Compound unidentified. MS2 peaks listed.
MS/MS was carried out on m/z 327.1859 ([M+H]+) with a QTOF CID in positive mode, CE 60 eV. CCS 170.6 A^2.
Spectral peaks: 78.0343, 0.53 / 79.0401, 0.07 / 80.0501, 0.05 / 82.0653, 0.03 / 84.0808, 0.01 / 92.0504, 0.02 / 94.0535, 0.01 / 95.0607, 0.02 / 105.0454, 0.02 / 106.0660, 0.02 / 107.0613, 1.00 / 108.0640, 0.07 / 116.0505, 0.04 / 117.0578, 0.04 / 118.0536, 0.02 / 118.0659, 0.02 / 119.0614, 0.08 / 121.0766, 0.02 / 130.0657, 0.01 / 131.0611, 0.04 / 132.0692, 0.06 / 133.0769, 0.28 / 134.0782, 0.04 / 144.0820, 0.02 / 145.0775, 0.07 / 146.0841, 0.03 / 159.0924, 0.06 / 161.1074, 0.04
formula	C15H26N4O2S
smiles	CCN(CC)S(=O)(=O)N(C)C1CCN(c2ccccn2)CC1
name	diethyl({methyl[1-(pyridin-2-yl)piperidin-4-yl]sulfamoyl})amine
